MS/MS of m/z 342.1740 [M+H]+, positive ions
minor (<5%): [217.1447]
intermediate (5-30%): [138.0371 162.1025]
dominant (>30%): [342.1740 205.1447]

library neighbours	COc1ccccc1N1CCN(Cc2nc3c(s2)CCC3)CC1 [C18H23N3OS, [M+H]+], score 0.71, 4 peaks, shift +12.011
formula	C18H23N5S
precursor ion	C18H24N5S+
fragments	205.1447 C11H17N4+; 162.1025 C9H12N3+; 138.0371 C7H8NS+
smiles	c1cc(N2CCN(Cc3nc4c(s3)CCC4)CC2)nnc1C1CC1
instrument	Orbitrap ID-X
collision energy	20% (normalized)
